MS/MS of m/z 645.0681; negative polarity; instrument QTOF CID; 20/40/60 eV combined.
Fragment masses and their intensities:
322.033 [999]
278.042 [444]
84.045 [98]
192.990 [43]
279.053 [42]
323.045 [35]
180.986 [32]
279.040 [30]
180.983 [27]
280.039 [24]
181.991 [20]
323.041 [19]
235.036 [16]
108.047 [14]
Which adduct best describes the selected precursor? [2M-H]-. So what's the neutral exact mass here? 323.0383. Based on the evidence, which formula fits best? C15H14ClNO3S. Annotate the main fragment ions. 278.042 C14H13ClNOS-; 84.045 C4H6NO-. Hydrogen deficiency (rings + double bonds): 9. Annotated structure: Cc1c(CNC(=O)C2(C(=O)O)CC2)sc2ccc(Cl)cc12.
